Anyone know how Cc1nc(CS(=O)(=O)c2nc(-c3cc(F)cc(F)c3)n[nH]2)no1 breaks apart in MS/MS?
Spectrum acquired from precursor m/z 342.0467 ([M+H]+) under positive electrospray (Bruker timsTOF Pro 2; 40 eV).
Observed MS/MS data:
strong (>30%): 182.053
medium (5-30%): 141.015 140.031 209.063 155.042
weak (<5%): 113.021 300.037 98.048
Collision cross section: 172.8
